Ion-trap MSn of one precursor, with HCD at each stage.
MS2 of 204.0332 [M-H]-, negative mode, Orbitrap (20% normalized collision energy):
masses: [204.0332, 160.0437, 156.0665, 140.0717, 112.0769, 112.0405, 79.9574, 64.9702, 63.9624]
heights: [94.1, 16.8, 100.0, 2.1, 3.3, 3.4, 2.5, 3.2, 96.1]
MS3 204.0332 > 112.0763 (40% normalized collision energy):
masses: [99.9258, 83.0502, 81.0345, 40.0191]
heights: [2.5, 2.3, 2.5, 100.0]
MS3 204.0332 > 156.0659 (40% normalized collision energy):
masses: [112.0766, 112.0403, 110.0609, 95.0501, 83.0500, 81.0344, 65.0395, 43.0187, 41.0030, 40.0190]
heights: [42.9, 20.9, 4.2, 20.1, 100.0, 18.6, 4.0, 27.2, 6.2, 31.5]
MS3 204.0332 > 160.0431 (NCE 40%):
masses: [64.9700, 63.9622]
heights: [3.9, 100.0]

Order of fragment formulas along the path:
C7H10NO4S- -(CO3S)-> C6H10NO-
C7H10NO4S- -(OS)-> C7H10NO3-
C7H10NO4S- -(CO2)-> C6H10NO2S-
1. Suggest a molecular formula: C7H11NO4S
2. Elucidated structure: O=C(O)C12CCCN1S(=O)(=O)CC2
